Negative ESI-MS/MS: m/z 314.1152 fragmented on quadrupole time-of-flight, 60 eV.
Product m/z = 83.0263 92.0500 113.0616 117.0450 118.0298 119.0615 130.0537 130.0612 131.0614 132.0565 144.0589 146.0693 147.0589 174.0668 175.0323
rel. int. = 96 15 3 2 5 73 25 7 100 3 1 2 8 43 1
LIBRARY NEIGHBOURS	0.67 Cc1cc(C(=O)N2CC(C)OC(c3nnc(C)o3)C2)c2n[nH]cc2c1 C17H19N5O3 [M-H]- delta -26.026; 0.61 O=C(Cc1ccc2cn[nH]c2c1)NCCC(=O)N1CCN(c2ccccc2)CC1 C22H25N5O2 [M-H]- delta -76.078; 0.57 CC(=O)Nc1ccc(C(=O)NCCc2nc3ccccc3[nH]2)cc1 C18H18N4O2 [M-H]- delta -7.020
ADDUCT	[M-H]-
CANDIDATE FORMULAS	C16H17N3O4 (+1.8 ppm), C11H18ClN7O2 (+4.5 ppm), C10H19F2N3O6 (-5.4 ppm), C10H26N3O2PS2 (+6.6 ppm), C10H22ClN3O6 (+8.8 ppm); 43 CHNOPSFCl formulas within 10 ppm
FORMULA	C16H17N3O4
SMILES	c1cc(NC(=O)C2(C(=O)O)CC2(C)C)cc(-n2cc[nH]c2=O)c1
